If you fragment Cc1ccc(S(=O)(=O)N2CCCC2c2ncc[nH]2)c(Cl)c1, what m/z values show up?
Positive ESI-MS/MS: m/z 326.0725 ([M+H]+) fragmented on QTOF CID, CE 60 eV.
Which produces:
153.022 | 48; 141.011 | 84; 125.016 | 999; 121.077 | 206; 119.061 | 188 (C7H7N2+); 113.016 | 42; 109.076 | 57 (C6H9N2+); 108.069 | 275 (C6H8N2+); 107.062 | 421; 106.053 | 381; 99.000 | 152; 95.061 | 91 (C5H7N2+); 93.046 | 30; 89.040 | 271 (C7H5+); 82.054 | 231 (C4H6N2+); 81.046 | 111 (C4H5N2+); 80.051 | 44 (C5H6N+); 77.040 | 33 (C6H5+)
